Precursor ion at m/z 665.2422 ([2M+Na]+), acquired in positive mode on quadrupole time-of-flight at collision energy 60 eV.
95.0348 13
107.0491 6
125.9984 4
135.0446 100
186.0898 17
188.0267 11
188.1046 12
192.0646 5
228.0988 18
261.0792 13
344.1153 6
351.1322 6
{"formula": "C14H19N5O2S", "fragments": "344.1153 C14H19N5NaO2S+, 188.1046 C10H15NNaO+, 186.0898 C10H13NNaO+", "diagnostic_ions": "107.0491 = hydroxybenzyl", "smiles": "CCOc1ccc(CN(C)C(=O)CSc2nnnn2C)cc1", "name": "N-[(4-ethoxyphenyl)methyl]-N-methyl-2-[(1-methyl-1H-1,2,3,4-tetrazol-5-yl)sulfanyl]acetamide"}
